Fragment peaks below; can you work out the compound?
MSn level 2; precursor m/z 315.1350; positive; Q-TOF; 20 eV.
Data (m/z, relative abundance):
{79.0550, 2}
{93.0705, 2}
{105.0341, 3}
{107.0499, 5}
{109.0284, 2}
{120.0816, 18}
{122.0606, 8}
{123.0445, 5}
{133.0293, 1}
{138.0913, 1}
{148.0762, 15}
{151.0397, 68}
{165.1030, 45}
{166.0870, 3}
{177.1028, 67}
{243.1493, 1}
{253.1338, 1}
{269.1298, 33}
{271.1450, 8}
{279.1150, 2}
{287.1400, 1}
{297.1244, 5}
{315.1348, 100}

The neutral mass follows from [M+H]+ as 315.1350 - 1.0073 = 314.1277 Da.
My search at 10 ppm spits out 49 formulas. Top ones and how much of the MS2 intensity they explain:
C10H18N8O2S +1.2 ppm, 100%
C17H18N2O4 +3.4 ppm, 99%
C11H19N6O3P +6.7 ppm, 99%
Tied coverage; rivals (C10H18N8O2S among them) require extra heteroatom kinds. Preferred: C17H18N2O4, +3.4 ppm, RDBE 10.
What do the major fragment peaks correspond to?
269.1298 C16H17N2O2+, loss of formic acid (or H2O + CO) (CH2O2)
177.1028 C10H13N2O+, loss of C7H6O3
165.1030 C9H13N2O+, loss of C8H6O3
151.0397 C8H7O3+, loss of C9H12N2O
120.0816 C8H10N+, loss of C9H9NO4
Substructures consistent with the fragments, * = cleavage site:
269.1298 *C1c2ccoc2CCN1C(=O)c1cccc(C(C)C)n1
177.1028 *CN(*)C(=O)c1cccc(C(C)C)n1
165.1030 *N(*)C(=O)c1cccc(C(C)C)n1
151.0397 *CCc1occc1C(*)C(=O)O
In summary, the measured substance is CC(C)c1cccc(C(=O)N2CCc3occc3C2C(=O)O)n1, of composition C17H18N2O4.
Chiral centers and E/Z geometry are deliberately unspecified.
